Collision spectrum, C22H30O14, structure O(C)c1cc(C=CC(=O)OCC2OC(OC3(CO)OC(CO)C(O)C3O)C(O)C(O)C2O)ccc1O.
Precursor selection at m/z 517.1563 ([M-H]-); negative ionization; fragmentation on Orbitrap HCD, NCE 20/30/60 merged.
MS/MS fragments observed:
{59.014, 14}(C2H3O2-) {134.037, 66}(C8H6O2-) {160.016, 81}(C9H4O3-) {175.040, 74}(C10H7O3-) {193.050, 100}(C10H9O4-) {235.060, 27}(C12H11O5-) {295.081, 14}(C14H15O7-) {517.155, 20}(C22H29O14-)
